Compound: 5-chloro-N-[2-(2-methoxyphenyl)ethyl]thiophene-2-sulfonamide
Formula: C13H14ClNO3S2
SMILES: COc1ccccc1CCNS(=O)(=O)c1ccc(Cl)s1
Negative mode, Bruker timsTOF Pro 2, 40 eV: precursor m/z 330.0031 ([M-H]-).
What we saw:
{"ms2": [[79.9725,6,"C4S-"],[80.9808,100,"C4HS-"],[94.9837,16],[106.0429,23],[116.9565,60,"C4H2ClS-"],[159.9524,13,"C4H2NO2S2-"],[180.9184,13,"C4H2ClO2S2-"],[195.9317,4],[294.0268,17,"C13H12NO3S2-"]]}
